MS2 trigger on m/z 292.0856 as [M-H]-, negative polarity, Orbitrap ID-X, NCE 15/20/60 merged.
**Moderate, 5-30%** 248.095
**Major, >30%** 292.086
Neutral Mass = 293.0931
Formula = C14H16ClN3O2
Smiles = C(=O)(O)c1cc(NCc2cn(C)nc2CC)ccc1Cl
Name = 2-chloro-5-{[(3-ethyl-1-methyl-1H-pyrazol-4-yl)methyl]amino}benzoic acid
